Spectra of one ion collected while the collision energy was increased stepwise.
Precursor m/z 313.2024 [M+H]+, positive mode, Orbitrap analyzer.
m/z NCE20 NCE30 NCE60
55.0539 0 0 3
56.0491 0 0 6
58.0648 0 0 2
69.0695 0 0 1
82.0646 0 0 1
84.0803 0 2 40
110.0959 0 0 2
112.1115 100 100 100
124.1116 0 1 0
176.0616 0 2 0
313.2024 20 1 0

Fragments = 112.1115 C7H14N+; 84.0803 C5H10N+
Formula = C18H24N4O
Smiles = CCN1CCCC1CNCc1cccc(Oc2ncccn2)c1
Name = N-[(1-ethyl-2-pyrrolidinyl)methyl]-N-[3-(2-pyrimidinyloxy)benzyl]amine
